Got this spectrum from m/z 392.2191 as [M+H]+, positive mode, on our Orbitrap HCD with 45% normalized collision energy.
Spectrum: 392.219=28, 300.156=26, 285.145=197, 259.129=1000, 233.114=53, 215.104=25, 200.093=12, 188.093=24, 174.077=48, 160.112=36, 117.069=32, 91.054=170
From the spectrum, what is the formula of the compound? C21H25N7O. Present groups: tertiary amine, aniline nitrogen, benzene ring, piperazine, morpholine, pyrimidine. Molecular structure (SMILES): c1ccc(CN2CCN(c3nc(N4CCOCC4)c4nccnc4n3)CC2)cc1.
